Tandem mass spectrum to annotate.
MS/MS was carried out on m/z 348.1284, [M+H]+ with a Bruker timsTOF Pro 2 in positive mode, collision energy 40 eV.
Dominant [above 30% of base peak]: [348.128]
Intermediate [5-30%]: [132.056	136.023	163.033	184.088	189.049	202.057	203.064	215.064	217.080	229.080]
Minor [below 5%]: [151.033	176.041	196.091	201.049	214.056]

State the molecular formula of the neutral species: C19H17N5S
Which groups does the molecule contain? aniline nitrogen; nitrile; pyridine; piperidine; thiazole
Compound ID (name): 6-{4-[4-(pyridin-4-yl)-1,3-thiazol-2-yl]piperidin-1-yl}pyridine-3-carbonitrile
Suggested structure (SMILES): N#Cc1ccc(N2CCC(c3nc(-c4ccncc4)cs3)CC2)nc1
